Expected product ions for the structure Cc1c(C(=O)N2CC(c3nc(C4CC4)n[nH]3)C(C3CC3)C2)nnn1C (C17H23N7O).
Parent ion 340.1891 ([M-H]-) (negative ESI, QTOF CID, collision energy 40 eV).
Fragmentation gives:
strong (>30%): 188.1206 [C11H14N3-] 174.1028 [C10H12N3-]
medium (5-30%): 186.0905 172.0749
CCS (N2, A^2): 195.0
